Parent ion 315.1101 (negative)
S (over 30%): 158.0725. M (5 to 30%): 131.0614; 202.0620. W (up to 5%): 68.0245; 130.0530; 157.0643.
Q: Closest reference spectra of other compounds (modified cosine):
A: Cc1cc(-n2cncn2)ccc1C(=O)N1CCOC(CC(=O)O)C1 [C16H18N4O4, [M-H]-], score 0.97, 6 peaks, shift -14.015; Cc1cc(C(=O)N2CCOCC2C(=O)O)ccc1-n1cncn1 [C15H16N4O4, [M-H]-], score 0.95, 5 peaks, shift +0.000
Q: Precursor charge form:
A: [M-H]-
Q: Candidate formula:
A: C15H16N4O4
Q: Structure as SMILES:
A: Cc1cc(-n2cncn2)ccc1C(=O)N1CCOCC1C(=O)O
Q: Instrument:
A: Bruker timsTOF Pro 2
Q: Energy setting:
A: 40 eV
Q: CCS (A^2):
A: 187.9
